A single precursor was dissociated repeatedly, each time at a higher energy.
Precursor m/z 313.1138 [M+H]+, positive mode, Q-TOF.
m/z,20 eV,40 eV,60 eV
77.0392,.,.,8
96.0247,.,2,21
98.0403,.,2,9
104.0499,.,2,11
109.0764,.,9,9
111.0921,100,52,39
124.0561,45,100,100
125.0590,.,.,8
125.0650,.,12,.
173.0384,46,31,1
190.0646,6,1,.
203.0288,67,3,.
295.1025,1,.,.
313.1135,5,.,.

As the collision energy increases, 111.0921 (C6H11N2+) gives way to 124.0561 (C7H7FN+) as the dominant ion.
Q: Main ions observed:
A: 203.0288 C7H8FN2O2S+; 173.0384 C6H9N2O2S+; 124.0561 C7H7FN+; 111.0921 C6H11N2+; 104.0499 C7H6N+; 96.0247 C5H3FN+
Q: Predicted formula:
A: C13H17FN4O2S
Q: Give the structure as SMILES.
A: Cc1nn(C)c(C)c1S(=O)(=O)NC(C)c1ncccc1F
Q: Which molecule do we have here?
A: N-[1-(3-fluoropyridin-2-yl)ethyl]-1,3,5-trimethyl-1H-pyrazole-4-sulfonamide
